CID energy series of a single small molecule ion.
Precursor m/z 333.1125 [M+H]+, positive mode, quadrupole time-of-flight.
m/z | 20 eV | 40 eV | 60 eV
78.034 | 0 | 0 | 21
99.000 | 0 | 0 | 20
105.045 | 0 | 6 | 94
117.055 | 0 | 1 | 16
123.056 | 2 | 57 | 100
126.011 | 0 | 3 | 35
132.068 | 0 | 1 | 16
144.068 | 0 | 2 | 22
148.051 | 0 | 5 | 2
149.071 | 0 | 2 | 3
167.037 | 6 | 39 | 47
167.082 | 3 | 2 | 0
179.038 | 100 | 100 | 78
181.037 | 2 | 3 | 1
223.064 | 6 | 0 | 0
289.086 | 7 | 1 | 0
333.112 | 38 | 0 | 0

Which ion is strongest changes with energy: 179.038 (C9H8ClN2+) at the low end, 123.056 (C6H7N2O+) at the high end.
FRAGMENTS	179.038 C9H8ClN2+; 167.037 C8H8ClN2+; 144.068 C9H8N2+; 132.068 C8H8N2+; 123.056 C6H7N2O+; 105.045 C6H5N2+; 78.034 C5H4N+
FORMULA	C16H17ClN4O2
NAME	2-[(5-{[(5-chloro-1-methyl-1H-1,3-benzodiazol-2-yl)methyl]amino}pyridin-2-yl)oxy]ethan-1-ol
SMILES	c1(NCc2nc3cc(Cl)ccc3n2C)ccc(OCCO)nc1
